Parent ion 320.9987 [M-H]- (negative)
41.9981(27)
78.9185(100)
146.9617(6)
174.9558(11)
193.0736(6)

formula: C12H11BrN4O2
fragments: 78.9185 Br-; 41.9981 CNO-
smiles: O=C(NC1CN(c2cnccn2)C1)c1ccc(Br)o1
instrument: Orbitrap ID-X
collision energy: NCE 30
